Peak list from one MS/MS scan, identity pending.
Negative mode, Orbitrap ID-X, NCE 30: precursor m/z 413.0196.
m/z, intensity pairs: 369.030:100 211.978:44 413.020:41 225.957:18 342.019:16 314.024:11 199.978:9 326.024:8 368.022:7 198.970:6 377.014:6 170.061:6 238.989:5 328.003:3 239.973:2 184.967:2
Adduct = [M-H]-
Neutral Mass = 414.0286
Formula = C19H12Cl2N4O3
Groups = lactone, benzene ring, imidazole, pyrazole, aryl chloride
Smiles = Cc1[nH]n(-c2nc3c(Cl)c(Cl)ccc3[nH]2)c(=O)c1C1OC(=O)c2ccccc21
